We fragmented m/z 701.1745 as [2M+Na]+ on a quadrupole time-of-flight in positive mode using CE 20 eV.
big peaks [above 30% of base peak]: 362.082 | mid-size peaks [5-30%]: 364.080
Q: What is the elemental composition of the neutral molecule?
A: C14H17F4NO2S
